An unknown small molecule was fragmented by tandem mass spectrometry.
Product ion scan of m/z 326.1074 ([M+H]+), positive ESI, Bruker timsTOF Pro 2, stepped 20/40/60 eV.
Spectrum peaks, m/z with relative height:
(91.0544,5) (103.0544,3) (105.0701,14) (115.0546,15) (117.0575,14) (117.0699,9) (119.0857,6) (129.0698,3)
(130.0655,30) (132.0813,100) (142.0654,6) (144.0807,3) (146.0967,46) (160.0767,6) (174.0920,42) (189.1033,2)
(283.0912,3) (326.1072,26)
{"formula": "C16H15N5OS", "rdbe": "12", "smiles": "O=C(Cn1nnc(-c2cccs2)n1)N1CCc2ccccc2C1"}
